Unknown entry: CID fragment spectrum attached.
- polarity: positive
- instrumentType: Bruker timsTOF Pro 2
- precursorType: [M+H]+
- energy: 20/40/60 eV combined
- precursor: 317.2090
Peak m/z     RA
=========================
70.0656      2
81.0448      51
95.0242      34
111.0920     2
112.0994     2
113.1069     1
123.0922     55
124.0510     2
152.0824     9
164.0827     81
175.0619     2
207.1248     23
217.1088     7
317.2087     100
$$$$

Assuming [M+H]+, subtracting the adduct gives 317.2090 - 1.0073 = 316.2017 Da for the neutral.
10 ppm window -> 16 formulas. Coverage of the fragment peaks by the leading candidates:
C8H26ClFN10 +0.9 ppm, 58%
C16H24N6O +1.8 ppm, 100%
C13H25FN6O2 -1.8 ppm, 58%
C14H29N4O2P -3.4 ppm, 58%
Most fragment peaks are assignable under C16H24N6O, so it is kept (+1.8 ppm, RDBE 8).
Product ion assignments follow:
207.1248 C10H15N4O+, loss of C6H10N2
164.0827 C8H10N3O+, loss of C8H15N3
152.0824 C7H10N3O+, loss of C9H15N3
123.0922 C7H11N2+, loss of C9H14N4O
95.0242 C4H3N2O+, loss of C12H22N4
81.0448 C4H5N2+, loss of C12H20N4O
Which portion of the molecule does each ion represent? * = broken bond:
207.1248 *CN1CCCN(C(=O)c2cc[nH]n2)CC1
123.0922 *Cc1nccn1C(C)C
95.0242 *C(=O)c1cc[nH]n1
81.0448 *Cc1nccn1*
The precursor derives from 1-{[1-(propan-2-yl)-1H-imidazol-2-yl]methyl}-4-(1H-pyrazole-3-carbonyl)-1,4-diazepane (C16H24N6O), SMILES CC(C)n1ccnc1CN1CCCN(C(=O)c2cc[nH]n2)CC1.
